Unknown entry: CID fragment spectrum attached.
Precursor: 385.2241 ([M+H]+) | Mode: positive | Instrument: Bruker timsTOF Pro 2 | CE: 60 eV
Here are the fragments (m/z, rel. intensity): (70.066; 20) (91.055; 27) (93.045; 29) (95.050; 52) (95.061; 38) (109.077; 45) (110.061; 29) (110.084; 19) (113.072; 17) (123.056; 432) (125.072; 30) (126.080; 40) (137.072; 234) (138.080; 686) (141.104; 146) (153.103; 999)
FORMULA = C21H28N4O3
RDBE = 10
GROUPS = amide; methoxy; benzene ring; pyrrolidine; pyrazole
SMILES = Cn1nc(CC)c(CNC(=O)C2CCCN2C(=O)Cc2ccccc2)c1OC
NAME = N-[(3-ethyl-5-methoxy-1-methyl-1H-pyrazol-4-yl)methyl]-1-(2-phenylacetyl)pyrrolidine-2-carboxamide
